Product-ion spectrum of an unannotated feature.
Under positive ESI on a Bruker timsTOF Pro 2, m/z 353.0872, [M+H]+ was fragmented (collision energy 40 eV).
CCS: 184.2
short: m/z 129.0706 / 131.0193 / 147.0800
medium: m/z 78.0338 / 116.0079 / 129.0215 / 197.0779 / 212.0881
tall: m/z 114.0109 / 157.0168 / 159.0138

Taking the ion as [M+H]+, the neutral mass is 353.0872 - 1.0073 = 352.0799 Da.
For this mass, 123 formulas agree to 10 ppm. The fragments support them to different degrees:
C12H13ClN8O3 0.0 ppm, 100%
C11H13N8O4P +0.5 ppm, 100%
C17H12N4O5 -2.4 ppm, 100%
C17H15ClF2N2O2 +2.6 ppm, 100%
NOTE: C17H15ClF2N2O2 and C17H12N4O5 tie on coverage -> reporting C17H15ClF2N2O2 (+2.6 ppm, RDBE 10)
Interpretation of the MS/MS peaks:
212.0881 C11H12F2NO+, loss of C6H4ClNO
197.0779 C11H11F2O+, loss of C6H5ClN2O
157.0168 C6H6ClN2O+, loss of C11H10F2O
129.0215 C5H6ClN2+, loss of C12H10F2O2
114.0109 C5H5ClN+, loss of C12H11F2NO2
78.0338 C5H4N+, loss of C12H12ClF2NO2
Annotated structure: 3-chloro-N-[6-(difluoromethoxy)-1,2,3,4-tetrahydronaphthalen-1-yl]pyridine-4-carboxamide (C17H15ClF2N2O2), FC(F)Oc1ccc2c(c1)CCCC2NC(=O)c1ccncc1Cl
